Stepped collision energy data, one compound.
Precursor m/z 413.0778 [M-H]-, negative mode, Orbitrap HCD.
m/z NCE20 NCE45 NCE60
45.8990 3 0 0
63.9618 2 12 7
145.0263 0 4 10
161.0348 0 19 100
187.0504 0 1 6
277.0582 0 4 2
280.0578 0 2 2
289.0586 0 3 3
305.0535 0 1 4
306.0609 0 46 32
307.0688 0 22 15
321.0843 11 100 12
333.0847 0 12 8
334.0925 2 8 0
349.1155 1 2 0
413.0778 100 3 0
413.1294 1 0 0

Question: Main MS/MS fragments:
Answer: 333.0847 C17H12F3N2O2-, 321.0843 C16H12F3N2O2-, 63.9618 O2S-
Question: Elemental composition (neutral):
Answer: C18H17F3N2O4S
Question: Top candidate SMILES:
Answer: COc1ccc(N2CCCS2(=O)=O)cc1NC(=O)c1cccc(C(F)(F)F)c1
